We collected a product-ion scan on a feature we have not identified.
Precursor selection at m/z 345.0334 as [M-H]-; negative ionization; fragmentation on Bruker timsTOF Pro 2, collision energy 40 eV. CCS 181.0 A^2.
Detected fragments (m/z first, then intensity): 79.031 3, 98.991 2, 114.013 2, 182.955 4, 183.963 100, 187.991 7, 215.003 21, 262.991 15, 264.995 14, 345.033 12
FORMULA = C14H11ClN6OS
SMILES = c1(Sc2ccc(NC(=O)c3cnccn3)cc2Cl)nncn1C
NAME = N-{3-chloro-4-[(4-methyl-4H-1,2,4-triazol-3-yl)sulfanyl]phenyl}pyrazine-2-carboxamide
